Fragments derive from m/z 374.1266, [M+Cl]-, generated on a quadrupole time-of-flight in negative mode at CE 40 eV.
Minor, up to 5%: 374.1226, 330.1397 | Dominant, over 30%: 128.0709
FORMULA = C19H21N3O3
SMILES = CCOc1ncccc1C(=O)N(C)C1CCN(c2ccccc2)C1=O
